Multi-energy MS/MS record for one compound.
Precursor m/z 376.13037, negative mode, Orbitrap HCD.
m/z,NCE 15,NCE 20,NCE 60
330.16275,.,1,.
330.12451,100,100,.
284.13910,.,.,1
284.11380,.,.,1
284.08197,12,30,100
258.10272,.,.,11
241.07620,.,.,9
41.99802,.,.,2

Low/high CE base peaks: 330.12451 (C20H16N3O2-) / 284.08197 (C18H10N3O-).
1. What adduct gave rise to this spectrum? [M+HCOO]-
2. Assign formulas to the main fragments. 330.12451 C20H16N3O2-, 284.08197 C18H10N3O-, 258.10272 C17H12N3-
3. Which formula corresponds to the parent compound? C20H17N3O2
4. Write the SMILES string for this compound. c1ccc2[nH]c3c(-c4cccc(NC(=O)OCC)c4)nccc3c2c1
